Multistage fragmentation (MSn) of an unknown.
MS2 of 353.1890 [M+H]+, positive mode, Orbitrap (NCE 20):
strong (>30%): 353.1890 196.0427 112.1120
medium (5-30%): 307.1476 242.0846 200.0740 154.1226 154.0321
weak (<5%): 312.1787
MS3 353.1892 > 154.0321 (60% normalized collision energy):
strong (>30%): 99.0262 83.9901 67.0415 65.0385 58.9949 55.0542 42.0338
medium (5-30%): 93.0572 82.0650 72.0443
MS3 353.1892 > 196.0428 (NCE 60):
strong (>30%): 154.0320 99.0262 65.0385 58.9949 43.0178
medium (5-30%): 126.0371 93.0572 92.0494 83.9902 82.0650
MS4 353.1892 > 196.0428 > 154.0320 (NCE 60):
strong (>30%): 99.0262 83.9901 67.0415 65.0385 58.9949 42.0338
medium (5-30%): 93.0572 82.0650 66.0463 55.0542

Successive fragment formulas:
C18H29N2O3S+ -(C11H21NO2)-> C7H8NOS+
C18H29N2O3S+ -(C9H19NO)-> C9H10NO2S+ -(C2H2O)-> C7H8NOS+
- From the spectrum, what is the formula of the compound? C18H28N2O3S
- Structure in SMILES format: CCOC(=O)c1cc(CC)sc1NC(=O)CCNC1CCCCC1
